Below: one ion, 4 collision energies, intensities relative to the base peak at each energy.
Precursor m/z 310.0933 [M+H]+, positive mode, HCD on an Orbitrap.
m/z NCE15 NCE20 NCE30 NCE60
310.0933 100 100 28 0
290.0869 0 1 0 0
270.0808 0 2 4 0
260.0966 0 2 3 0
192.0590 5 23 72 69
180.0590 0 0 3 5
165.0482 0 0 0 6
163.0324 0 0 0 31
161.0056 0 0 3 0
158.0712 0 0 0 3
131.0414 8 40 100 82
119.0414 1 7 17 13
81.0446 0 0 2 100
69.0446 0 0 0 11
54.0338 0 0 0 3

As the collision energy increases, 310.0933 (C13H14F2N5S+) gives way to 81.0446 (C4H5N2+) as the dominant ion.
Formula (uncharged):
C13H13F2N5S
Give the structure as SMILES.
Cc1sc2ncnc(NCc3nccn3C(F)F)c2c1C
